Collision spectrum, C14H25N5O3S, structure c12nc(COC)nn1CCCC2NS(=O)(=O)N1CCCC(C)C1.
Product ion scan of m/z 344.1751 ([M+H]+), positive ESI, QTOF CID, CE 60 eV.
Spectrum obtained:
80.051 [3]
82.041 [2]
83.086 [2]
93.046 [6]
95.061 [3]
97.076 [4]
98.097 [7]
100.113 [23]
106.066 [5]
107.074 [19]
134.072 [3]
135.080 [66]
149.083 [10]
150.090 [3]
166.098 [2]
213.045 [100]
Ion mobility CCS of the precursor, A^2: 179.2
